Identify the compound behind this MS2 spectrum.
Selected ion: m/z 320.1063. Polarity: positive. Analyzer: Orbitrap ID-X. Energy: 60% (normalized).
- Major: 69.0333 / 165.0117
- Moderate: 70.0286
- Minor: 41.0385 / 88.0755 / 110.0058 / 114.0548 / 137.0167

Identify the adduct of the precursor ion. [M+H]+. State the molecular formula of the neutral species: C15H17N3O3S. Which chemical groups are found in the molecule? amide, nitrile, morpholine, thiophene. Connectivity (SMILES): C1COCCN1C(=O)c1sc(NC(=O)C2CC2)c(C#N)c1C.
